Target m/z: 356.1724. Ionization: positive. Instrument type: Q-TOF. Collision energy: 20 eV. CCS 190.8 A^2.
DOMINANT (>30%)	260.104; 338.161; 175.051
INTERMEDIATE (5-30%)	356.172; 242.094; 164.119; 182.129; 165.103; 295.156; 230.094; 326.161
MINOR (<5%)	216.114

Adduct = [M+H]+
Precursor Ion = C18H22N5O3+
Fragments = 338.161 C18H20N5O2+, 260.104 C13H14N3O3+, 175.051 C9H7N2O2+
Formula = C18H21N5O3
Groups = amide, methoxy, benzene ring, pyrazole
Smiles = COc1cccc2c(C(=O)NC3CCOC3c3cnn(C)c3C)n[nH]c12
